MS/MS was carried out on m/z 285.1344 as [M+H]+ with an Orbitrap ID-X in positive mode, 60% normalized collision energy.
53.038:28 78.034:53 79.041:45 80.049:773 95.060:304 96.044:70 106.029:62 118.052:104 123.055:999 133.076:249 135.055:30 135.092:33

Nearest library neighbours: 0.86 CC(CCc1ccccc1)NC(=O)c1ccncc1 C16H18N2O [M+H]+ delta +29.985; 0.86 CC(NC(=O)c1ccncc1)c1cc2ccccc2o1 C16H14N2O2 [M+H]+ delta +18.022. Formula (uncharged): C15H16N4O2. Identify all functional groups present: amide; pyridine; pyrimidine. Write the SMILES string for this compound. O=C(NC1(c2ncccn2)CCOCC1)c1ccncc1.
